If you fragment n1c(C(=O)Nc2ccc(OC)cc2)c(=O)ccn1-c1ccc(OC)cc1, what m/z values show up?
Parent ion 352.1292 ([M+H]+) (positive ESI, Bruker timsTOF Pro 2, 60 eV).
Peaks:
mass/charge,Height,Ion
132.045,100,C8H6NO+
158.048,69,C9H6N2O+
77.039,53,C6H5+
130.053,51,
146.061,44,
142.053,34,C9H6N2+
104.050,31,C7H6N+
92.026,30,C4H2N3+
147.068,27,
107.050,24,C7H7O+
129.046,18,
116.050,16,
131.037,16,C8H5NO+
103.042,16,C7H5N+
174.056,12,
159.032,12,
Ion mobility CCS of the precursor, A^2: 187.4
